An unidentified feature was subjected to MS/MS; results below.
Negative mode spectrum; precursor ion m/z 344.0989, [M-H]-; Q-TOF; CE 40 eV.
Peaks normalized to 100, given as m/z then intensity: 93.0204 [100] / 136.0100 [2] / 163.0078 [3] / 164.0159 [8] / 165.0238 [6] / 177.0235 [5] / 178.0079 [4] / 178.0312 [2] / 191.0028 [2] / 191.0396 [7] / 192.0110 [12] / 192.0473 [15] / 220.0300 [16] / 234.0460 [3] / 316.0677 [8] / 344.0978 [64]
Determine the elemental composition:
C16H16FN5OS
Any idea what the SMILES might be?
CCN(Cc1cccc(F)c1)C(=O)c1sc(-c2nnc[nH]2)nc1C
